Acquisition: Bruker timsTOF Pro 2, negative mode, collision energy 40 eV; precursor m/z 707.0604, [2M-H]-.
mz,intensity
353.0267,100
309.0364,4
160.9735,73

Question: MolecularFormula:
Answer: C14H14N2O5S2
Question: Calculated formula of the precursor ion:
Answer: C28H27N4O10S4-
Question: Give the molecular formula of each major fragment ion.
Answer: 160.9735 C5H5O2S2-
Question: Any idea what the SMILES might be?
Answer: CC(=O)Nc1ccc(NS(=O)(=O)c2cc(C)c(C(=O)O)s2)cc1
